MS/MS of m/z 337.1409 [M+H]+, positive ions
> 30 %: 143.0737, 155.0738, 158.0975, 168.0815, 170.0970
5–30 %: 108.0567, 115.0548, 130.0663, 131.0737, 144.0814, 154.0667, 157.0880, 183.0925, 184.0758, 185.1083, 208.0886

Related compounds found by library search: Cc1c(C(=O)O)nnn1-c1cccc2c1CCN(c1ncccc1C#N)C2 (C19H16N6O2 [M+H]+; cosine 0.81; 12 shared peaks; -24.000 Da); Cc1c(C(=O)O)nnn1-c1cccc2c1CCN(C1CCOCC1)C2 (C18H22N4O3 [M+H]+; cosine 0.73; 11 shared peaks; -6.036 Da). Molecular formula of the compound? C17H16N6O2. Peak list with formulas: 208.0886 C13H10N3+, 183.0925 C12H11N2+, 108.0567 C5H6N3+. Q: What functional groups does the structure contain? carboxylic acid, benzene ring. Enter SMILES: Cc1c(C(=O)O)nnn1-c1cccc2c1CCN(c1cnccn1)C2. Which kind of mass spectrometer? Bruker timsTOF Pro 2. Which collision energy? 40 eV. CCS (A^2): 188.4.
